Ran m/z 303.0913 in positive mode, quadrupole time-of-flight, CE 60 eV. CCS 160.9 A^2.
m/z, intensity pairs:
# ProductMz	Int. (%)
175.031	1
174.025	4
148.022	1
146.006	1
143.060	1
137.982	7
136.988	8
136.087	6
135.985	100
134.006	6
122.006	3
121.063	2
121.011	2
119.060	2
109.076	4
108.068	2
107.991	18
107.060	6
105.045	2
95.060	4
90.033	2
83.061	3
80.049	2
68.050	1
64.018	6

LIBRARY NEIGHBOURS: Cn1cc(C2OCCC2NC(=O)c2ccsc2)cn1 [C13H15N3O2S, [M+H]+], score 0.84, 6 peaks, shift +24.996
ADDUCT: [M+H]+
CANDIDATE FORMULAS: C8H13F3N4O5 (+0.7 ppm), C14H14N4O2S (+0.9 ppm), C9H17F2N2O5P (-1.0 ppm), C10H14N4O7 (-7.4 ppm), C10H20ClFN2O3S (-8.9 ppm); 52 CHNOPSFCl formulas within 10 ppm
FORMULA: C14H14N4O2S
PRECURSOR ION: C14H15N4O2S+
FRAGMENTS: 174.025 C9H6N2S+; 136.087 C7H10N3+; 135.985 C6H2NOS+; 134.006 C7H4NS+; 107.991 C5H2NS+; 107.060 C6H7N2+; 95.060 C5H7N2+; 64.018 C4H2N+
GROUPS: amide; nitrile; morpholine; thiophene; pyrazole
SMILES: C1C(c2cnn(C)c2)OCCN1C(=O)c1sccc1C#N
